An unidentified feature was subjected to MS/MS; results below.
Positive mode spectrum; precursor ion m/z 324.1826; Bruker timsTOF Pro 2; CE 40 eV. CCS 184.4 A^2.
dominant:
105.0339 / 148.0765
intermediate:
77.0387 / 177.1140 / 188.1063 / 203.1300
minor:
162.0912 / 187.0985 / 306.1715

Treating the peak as [M+H]+ leaves a neutral of 324.1826 - 1.0073 = 323.1753 Da.
Of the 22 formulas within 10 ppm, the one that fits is C18H21N5O (+2.2 ppm, RDBE 11).
Diagnostic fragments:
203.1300 C11H15N4+, loss of C7H7NO
177.1140 C9H13N4+, loss of C9H9NO
148.0765 C9H10NO+, loss of C9H12N4
105.0339 C7H5O+, loss of C11H17N5; benzoyl
77.0387 C6H5+, loss of C12H17N5O; phenyl
Product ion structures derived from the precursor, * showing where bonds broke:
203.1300 *CCNc1nnc(CC)c(CC)c1C#N
177.1140 *Nc1nnc(CC)c(CC)c1C#N
148.0765 *CCNC(=O)c1ccccc1
105.0339 *C(=O)c1ccccc1
The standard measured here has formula C18H21N5O and structure CCc1nnc(NCCNC(=O)c2ccccc2)c(C#N)c1CC.
